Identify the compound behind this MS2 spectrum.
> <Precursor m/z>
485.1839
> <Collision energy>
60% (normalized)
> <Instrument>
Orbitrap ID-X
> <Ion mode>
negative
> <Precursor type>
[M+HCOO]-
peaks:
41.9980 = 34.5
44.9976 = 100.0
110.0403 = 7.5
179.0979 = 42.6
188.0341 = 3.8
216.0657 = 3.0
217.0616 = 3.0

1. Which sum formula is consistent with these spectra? C23H25FN4O4
2. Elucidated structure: C(=O)(NC1CC(=O)N(c2ccc3c(c2)OCCO3)C1)N1CCN(c2ccc(F)cc2)CC1
